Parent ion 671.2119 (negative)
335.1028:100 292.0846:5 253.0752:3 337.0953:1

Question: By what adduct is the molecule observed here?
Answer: [2M-H]-
Question: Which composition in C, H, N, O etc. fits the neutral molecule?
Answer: C14H17ClN6O2
Question: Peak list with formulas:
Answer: 335.1028 C14H16ClN6O2-
Question: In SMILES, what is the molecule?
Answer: C1CCCC(Oc2ncc(C(=O)NCc3nnn[nH]3)cc2Cl)C1
Question: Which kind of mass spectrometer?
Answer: Bruker timsTOF Pro 2
Question: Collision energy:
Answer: 40 eV
Question: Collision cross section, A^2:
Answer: 271.6
